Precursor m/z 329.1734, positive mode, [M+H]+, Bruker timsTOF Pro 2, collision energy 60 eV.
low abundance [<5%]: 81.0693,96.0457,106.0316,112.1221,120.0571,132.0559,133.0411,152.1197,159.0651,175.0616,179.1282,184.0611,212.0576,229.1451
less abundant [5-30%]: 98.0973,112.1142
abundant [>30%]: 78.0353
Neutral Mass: 328.1648
Fragments: 98.0973 C6H12N+, 78.0353 C5H4N+
Formula: C16H20N6O2
Rdbe: 10
Smiles: O=C(Nc1ncn(CC(=O)N2CCCCCC2)n1)c1ccccn1
